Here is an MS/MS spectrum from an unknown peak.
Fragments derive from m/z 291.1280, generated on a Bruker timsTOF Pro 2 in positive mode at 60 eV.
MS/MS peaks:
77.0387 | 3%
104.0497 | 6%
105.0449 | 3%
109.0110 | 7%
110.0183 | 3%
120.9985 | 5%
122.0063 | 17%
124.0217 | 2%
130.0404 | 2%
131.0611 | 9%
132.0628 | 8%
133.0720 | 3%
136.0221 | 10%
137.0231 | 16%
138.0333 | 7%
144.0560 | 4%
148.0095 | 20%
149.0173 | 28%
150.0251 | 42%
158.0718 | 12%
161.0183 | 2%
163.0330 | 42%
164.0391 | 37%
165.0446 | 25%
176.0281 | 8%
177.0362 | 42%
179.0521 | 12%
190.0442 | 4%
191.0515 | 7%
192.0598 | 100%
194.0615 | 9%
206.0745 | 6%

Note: [M+H]+ assumed; M = 291.1280 - 1.0073 = 290.1207 Da.
Only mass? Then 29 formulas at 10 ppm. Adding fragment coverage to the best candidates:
C8H17F3N4O4 +1.8 ppm, 44%
C14H18N4OS +2.0 ppm, 77%
C13H20ClFN2O2 +3.4 ppm, 60%
C11H16F2N4O3 +5.8 ppm, 40%
We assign C14H18N4OS, which fits the MS/MS peaks best (+2.0 ppm; RDBE = 8).
Going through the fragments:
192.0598 C9H10N3S+, loss of C5H9NO
176.0281 C8H6N3S+, loss of C6H13NO
164.0391 C8H8N2S+, loss of C6H11N2O
163.0330 C8H7N2S+, loss of C6H12N2O
150.0251 C7H6N2S+, loss of C7H13N2O
149.0173 C7H5N2S+, loss of C7H14N2O
148.0095 C7H4N2S+, loss of C7H15N2O
Fragment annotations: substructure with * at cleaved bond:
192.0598 *N(C)c1ncnc2sc(CC)cc12
164.0391 *c1ncnc2sc(CC)cc12
163.0330 *c1ncnc2sc(CC)cc12
150.0251 *Cc1cc2c(*)ncnc2s1
Spectrum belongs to N-cyclopropyl-2-({6-ethylthieno[2,3-d]pyrimidin-4-yl}(methyl)amino)acetamide (C14H18N4OS); structure given as c1(N(C)CC(=O)NC2CC2)ncnc2sc(CC)cc12.
